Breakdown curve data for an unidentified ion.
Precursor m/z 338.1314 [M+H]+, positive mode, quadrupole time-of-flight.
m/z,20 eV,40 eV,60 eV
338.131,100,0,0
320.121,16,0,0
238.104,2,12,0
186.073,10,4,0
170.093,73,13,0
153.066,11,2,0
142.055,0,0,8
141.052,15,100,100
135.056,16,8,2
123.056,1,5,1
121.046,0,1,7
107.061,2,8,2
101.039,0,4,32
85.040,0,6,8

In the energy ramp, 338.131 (C16H18F2N3O3+) starts as the base peak and 141.052 (C8H7F2+) ends as it.
Q: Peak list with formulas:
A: 320.121 C16H16F2N3O2+, 238.104 C13H14F2NO+, 186.073 C9H10F2NO+, 153.066 C7H9N2O2+, 141.052 C8H7F2+
Q: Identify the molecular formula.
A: C16H17F2N3O3
Q: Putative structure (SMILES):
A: Cc1cc(F)c(CC(=O)NC2COCC2Oc2cn[nH]c2)cc1F
